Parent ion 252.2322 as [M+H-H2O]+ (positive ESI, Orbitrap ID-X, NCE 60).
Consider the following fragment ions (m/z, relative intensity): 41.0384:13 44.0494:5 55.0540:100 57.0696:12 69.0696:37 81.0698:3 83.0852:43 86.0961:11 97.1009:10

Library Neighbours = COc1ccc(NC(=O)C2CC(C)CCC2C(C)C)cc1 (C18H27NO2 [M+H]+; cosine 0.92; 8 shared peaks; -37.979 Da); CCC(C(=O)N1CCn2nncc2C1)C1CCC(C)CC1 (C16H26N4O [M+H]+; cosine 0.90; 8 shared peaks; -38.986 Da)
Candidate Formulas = C16H31NO2 (0.0 ppm)
Formula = C16H31NO2
Smiles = CCCCC1CCC(C(=O)NCC(C)(O)CC)CC1
Name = 4-butyl-N-(2-hydroxy-2-methylbutyl)cyclohexane-1-carboxamide
